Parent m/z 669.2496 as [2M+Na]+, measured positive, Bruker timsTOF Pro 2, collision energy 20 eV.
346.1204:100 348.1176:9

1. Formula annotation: C15H21N3O3S
2. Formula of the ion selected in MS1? C30H42N6NaO6S2+
3. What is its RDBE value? 7
